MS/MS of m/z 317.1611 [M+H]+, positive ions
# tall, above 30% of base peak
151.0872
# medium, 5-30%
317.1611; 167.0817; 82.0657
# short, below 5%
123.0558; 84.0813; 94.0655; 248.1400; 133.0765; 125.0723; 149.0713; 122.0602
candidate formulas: C16H20N4O3 (+0.9 ppm), C11H23F3N4OS (-2.0 ppm), C8H25ClN8OS (-7.1 ppm), C16H25FO3S (+9.4 ppm); 37 CHNOPSFCl formulas within 10 ppm
formula: C16H20N4O3
smiles: CC(=O)NCc1cc(OC2CCN(Cc3ccon3)C2)ccn1
instrument: Bruker timsTOF Pro 2
collision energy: 20 eV
ccs: 170.1
